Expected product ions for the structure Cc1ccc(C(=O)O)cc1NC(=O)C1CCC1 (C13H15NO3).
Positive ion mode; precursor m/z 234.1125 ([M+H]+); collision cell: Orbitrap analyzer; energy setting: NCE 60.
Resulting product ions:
Abundant (over 30%): 55.054 [C4H7+]
Less abundant (5 to 30%): 79.054 [C6H7+]; 91.054 [C7H7+]; 93.057 [C6H7N+]; 95.049 [C6H7O+]; 105.033 [C7H5O+]; 105.069; 108.080 [C7H10N+]; 160.075 [C10H10NO+]
Low abundance (up to 5%): 53.038 [C4H5+]; 55.018 [C3H3O+]; 106.065 [C7H8N+]; 115.054; 117.057 [C8H7N+]; 188.070 [C11H10NO2+]
